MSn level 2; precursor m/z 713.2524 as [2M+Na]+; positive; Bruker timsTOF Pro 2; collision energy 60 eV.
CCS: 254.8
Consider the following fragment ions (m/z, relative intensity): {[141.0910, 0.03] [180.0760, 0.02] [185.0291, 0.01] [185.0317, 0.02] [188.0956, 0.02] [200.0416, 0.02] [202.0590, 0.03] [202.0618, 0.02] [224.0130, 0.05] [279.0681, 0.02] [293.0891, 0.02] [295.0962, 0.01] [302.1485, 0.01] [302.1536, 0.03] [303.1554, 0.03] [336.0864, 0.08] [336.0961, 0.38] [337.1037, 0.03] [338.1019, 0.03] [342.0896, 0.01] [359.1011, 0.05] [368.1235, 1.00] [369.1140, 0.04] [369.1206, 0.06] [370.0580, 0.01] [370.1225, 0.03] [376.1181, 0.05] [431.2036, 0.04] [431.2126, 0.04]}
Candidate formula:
C17H19N3O5
SMILES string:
COC(=O)c1[nH]c(C)cc1NC(=O)CNC(=O)Cc1ccc(O)cc1
Assigned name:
methyl 3-{2-[2-(4-hydroxyphenyl)acetamido]acetamido}-5-methyl-1H-pyrrole-2-carboxylate
